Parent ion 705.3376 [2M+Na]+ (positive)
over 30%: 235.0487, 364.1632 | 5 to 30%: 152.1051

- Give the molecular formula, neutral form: C19H23N3O3
- Main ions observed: 364.1632 C19H23N3NaO3+; 235.0487 C12H8N2NaO2+; 152.1051 C7H15NNaO+
- Record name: 4-ethoxy-N-(6-phenoxypyridin-2-yl)piperidine-1-carboxamide
- Deduced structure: CCOC1CCN(C(=O)Nc2cccc(Oc3ccccc3)n2)CC1
- Which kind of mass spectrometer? Bruker timsTOF Pro 2
- CE: 60 eV
- Collision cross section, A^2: 270.9
